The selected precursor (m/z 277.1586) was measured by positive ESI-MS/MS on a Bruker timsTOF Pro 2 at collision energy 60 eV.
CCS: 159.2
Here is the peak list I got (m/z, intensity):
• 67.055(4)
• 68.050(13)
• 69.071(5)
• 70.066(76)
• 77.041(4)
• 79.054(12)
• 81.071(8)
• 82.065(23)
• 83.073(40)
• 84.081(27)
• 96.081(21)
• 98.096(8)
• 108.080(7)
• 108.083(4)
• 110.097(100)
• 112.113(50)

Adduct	[M+H]+
Neutral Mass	276.1508
Formula	C12H24N2O3S
Smiles	CC1CN(S(=O)(=O)N2CCCCCCC2)CCO1
